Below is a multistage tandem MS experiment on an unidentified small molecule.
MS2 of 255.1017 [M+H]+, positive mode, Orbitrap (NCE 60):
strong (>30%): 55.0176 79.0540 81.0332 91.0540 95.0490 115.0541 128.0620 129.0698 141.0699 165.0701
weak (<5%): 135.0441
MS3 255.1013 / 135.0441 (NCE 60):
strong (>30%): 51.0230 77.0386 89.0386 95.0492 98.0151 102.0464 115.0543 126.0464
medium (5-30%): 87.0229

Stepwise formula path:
C16H15O3+, minus C8H8O gives C8H7O2+
Which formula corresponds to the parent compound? C16H14O3
Proposed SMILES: O=C1C(=Cc2ccco2)CCCC1=Cc1ccco1
